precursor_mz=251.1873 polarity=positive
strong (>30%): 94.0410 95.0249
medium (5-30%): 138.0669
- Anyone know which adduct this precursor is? [M+H]+
- Monoisotopic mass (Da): 250.1794
- Provide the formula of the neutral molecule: C13H22N4O
- Looking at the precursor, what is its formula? C13H23N4O+
- Product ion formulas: 138.0669 C6H8N3O+, 95.0249 C4H3N2O+, 94.0410 C4H4N3+
- In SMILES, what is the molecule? O=C(NCCN1CC(C)CC(C)C1)c1cc[nH]n1
- Record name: N-[2-(3,5-dimethylpiperidin-1-yl)ethyl]-1H-pyrazole-3-carboxamide
- Instrument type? Bruker timsTOF Pro 2
- Energy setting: 60 eV
- Collision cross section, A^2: 159.0
